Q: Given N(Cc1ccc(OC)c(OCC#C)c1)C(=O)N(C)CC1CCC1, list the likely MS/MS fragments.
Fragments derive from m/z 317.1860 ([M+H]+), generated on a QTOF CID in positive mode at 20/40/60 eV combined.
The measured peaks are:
69.070 : 37 [C5H9+], 91.055 : 35 [C7H7+], 104.062 : 55 [C8H8+], 115.055 : 42 [C9H7+], 126.092 : 85 [C7H12NO+], 131.050 : 44 [C9H7O+], 132.057 : 54 [C9H8O+], 175.076 : 100 [C11H11O2+]
